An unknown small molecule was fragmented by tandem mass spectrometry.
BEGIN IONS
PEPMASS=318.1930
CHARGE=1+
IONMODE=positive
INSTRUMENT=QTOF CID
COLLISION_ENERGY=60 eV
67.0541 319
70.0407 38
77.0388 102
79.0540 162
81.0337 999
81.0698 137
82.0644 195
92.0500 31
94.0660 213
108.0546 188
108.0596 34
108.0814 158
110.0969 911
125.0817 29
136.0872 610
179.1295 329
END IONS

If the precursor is [M+H]+, then M = 318.1930 - 1.0073 = 317.1857 Da.
15 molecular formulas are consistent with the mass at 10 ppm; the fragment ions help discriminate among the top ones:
C16H23N5O2 +1.7 ppm, 100%
C13H24FN5O3 -1.9 ppm, 100%
C11H24ClN9 +4.4 ppm, 100%
C13H27N5O2S -8.9 ppm, 100%
C14H22F3N5 +9.4 ppm, 99%
Both C16H23N5O2 and C11H24ClN9 annotate the same product ions, yet the formula is C16H23N5O2 (+1.7 ppm, RDBE 8).
Given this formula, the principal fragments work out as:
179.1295 C9H15N4+, loss of C7H9NO2
136.0872 C7H10N3+, loss of C9H14N2O2
110.0969 C7H12N+, loss of C9H12N4O2
94.0660 C6H8N+, loss of C10H16N4O2
82.0644 C5H8N+, loss of C11H16N4O2
81.0337 C5H5O+, loss of C11H19N5O
67.0541 C5H7+, loss of C11H17N5O2
Which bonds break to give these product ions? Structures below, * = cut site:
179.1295 *CN1CCCC(Cn2cncn2)C1
110.0969 *CC1CCCN(C*)C1
82.0644 *C1CCCN(*)C1
81.0337 *Cc1ccco1
The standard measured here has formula C16H23N5O2 and structure CN(Cc1ccco1)C(=O)CN1CCCC(Cn2cncn2)C1.
